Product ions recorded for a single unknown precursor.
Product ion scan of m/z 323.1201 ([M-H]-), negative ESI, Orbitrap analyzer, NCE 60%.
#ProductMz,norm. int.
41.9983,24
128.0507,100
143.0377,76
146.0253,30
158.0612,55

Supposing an [M-H]- ion, M works out to 323.1201 + 1.0073 = 324.1274 Da.
26 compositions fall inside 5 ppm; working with C19H17FN2O2 (-0.1 ppm; RDBE 12).
Proposed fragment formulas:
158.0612 C10H8NO-, loss of C9H8FNO
143.0377 C9H5NO-, loss of C10H11FNO
128.0507 C9H6N-, loss of C10H10FNO2
41.9983 CNO-, loss of C18H16FNO; cyanate
Correct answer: COc1ccc2nccc(C(=O)NCCc3ccc(F)cc3)c2c1 with formula C19H17FN2O2
